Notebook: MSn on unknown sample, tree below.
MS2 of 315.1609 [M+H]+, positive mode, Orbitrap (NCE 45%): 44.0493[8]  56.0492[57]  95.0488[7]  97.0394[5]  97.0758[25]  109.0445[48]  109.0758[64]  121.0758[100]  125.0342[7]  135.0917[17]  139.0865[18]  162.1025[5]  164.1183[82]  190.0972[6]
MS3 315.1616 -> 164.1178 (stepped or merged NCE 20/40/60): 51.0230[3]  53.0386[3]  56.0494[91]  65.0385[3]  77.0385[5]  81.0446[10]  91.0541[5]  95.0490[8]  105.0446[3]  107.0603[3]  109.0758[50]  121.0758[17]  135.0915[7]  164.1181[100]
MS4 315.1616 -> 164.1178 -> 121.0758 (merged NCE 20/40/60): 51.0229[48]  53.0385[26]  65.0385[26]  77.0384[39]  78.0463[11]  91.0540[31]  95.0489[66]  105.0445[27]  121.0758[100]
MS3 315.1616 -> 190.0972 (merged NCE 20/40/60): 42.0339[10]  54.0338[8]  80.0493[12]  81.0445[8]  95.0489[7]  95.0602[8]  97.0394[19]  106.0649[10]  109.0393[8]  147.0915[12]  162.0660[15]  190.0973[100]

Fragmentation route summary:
C17H20FN4O+ -(C8H6FNO)-> C9H14N3+ -(C2H5N)-> C7H9N2+
C17H20FN4O+ -(C7H8FN)-> C10H12N3O+
{"formula": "C17H19FN4O", "smiles": "O=C(NCc1ccc(F)cc1)N1CCn2nc(C3CC3)cc2C1"}
